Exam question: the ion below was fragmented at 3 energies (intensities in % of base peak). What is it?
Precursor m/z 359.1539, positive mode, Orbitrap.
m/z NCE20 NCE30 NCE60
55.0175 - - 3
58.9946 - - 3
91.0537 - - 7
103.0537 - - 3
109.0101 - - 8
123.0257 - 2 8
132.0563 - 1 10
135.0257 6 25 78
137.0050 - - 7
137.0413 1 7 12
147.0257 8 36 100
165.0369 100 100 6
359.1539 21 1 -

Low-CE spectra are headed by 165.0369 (C9H9OS+); high-CE spectra are headed by 147.0257 (C9H7S+).
Adduct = [M+H]+
Formula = C18H22N4O2S
Smiles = CCSc1ccccc1C(=O)N1CCC(n2cc(NC(C)=O)cn2)C1
